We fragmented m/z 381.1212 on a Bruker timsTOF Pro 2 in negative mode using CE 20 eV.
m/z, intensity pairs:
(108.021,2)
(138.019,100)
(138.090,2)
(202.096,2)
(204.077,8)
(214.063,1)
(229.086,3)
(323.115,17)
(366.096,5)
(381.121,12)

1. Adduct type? [M-H]-
2. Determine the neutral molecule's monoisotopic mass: 382.1277
3. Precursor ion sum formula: C19H17N4O5-
4. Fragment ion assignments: 366.096 C18H14N4O5-, 323.115 C17H15N4O3-, 138.019 C6H4NO3-
5. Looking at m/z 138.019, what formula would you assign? C6H4NO3-
6. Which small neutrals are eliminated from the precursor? CH3 (a methyl radical) to 366.096
7. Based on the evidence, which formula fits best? C19H18N4O5
8. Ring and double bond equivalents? 13
9. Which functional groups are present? amide, nitro, benzene ring, pyrazole
10. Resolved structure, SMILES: Cc1c(NC(=O)COc2ccc([N+](=O)[O-])cc2)c(=O)n(-c2ccccc2)n1C
